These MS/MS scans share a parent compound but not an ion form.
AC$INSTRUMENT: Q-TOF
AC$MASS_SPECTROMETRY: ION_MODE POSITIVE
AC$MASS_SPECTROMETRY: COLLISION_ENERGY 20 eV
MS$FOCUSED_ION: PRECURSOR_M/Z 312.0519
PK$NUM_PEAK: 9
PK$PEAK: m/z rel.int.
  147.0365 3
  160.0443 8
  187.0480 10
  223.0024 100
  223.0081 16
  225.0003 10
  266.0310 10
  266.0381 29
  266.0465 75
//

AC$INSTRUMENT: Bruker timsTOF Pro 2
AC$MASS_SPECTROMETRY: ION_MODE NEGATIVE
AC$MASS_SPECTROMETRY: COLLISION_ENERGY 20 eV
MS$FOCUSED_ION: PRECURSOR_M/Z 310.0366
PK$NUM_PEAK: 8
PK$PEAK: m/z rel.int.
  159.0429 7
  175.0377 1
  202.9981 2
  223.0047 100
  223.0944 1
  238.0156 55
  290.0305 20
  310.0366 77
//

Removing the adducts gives 311.0446 from 312.0519 as [M+H]+; 311.0439 from 310.0366 as [M-H]-.
{"formula": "C11H12F3NO4S", "fragments": "from the [M-H]- precursor, 290.0305 C11H10F2NO4S-; 238.0156 C8H7F3NO2S-; 223.0047 C8H6F3O2S-; 159.0429 C8H6F3-", "smiles": "CC(NS(=O)(=O)c1ccc(CC(F)(F)F)cc1)C(=O)O", "name": "(2S)-2-[4-(2,2,2-trifluoroethyl)benzenesulfonamido]propanoic acid"}
